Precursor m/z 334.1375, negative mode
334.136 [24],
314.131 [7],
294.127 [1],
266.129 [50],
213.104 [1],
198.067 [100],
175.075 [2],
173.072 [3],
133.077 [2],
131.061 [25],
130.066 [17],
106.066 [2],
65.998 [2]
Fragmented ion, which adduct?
[M-H]-
Candidate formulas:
C17H19F2N3O2 (+0.7 ppm), C19H23ClFNO (-1.3 ppm), C10H24F3N5S2 (+6.7 ppm); 45 CHNOPSFCl formulas within 10 ppm
Identify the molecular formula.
C17H19F2N3O2
Elemental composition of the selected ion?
C17H18F2N3O2-
Determine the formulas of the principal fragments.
314.131 C17H17FN3O2-, 266.129 C16H16N3O-, 198.067 C11H8N3O-, 173.072 C10H9N2O-, 131.061 C8H7N2-
Total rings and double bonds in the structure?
9
In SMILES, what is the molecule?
Cc1ccc(-n2[nH]c(C(=O)NC3(C(F)F)CCCC3)cc2=O)cc1
Instrument:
Bruker timsTOF Pro 2
CE:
40 eV
CCS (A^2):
268.9
